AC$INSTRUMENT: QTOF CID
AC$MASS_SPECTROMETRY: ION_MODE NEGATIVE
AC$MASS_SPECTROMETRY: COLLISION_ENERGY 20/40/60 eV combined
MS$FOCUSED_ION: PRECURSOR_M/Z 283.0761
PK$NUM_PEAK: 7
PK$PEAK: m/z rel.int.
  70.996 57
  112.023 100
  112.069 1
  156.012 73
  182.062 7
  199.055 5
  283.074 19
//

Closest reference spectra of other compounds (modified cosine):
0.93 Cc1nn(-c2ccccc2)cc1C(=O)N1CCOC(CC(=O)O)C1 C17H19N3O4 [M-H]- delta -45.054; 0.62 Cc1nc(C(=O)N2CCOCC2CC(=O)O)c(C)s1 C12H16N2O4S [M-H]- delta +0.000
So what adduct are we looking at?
[M-H]-
What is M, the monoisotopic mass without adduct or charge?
284.0831
Identify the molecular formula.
C12H16N2O4S
Formula, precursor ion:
C12H15N2O4S-
Inferred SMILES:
C1COC(CC(=O)O)CN1C(=O)c1sc(C)nc1C
